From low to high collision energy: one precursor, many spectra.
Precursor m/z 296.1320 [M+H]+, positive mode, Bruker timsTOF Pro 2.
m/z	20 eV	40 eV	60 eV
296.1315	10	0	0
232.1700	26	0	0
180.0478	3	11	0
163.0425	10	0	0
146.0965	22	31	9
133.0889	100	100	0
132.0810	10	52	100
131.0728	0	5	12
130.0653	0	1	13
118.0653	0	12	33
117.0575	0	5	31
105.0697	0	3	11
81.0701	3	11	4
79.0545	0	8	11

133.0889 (C9H11N+) rules the low-energy spectrum, and 132.0810 (C9H10N+) rules the high-energy one.
1. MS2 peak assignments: 180.0478 C9H10NOS+, 163.0425 C6H11O3S+, 133.0889 C9H11N+, 132.0810 C9H10N+, 131.0728 C9H9N+, 130.0653 C9H8N+, 118.0653 C8H8N+, 117.0575 C8H7N+
2. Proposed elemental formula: C15H21NO3S
3. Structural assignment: Cc1ccc2c(c1)N(S(=O)(=O)CCC1CCCO1)CC2
